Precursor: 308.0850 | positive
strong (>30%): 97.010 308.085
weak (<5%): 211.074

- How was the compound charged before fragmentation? [M+H]+
- neutral_monoisotopic_mass: 307.0779
- Formula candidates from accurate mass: C17H13N3OS (-0.7 ppm), C11H12F3N3O4 (-0.9 ppm), C9H15ClFN7S (-1.6 ppm), C7H19FN3O5PS (+3.3 ppm); 24 CHNOPSFCl formulas within 5 ppm
- Proposed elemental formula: C17H13N3OS
- Which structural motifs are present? aniline nitrogen, benzene ring, pyridine, thiophene
- 2D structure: C(Nc1ccc2oc(-c3cccnc3)nc2c1)c1cccs1
- Instrument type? Orbitrap ID-X
- Energy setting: 20% (normalized)
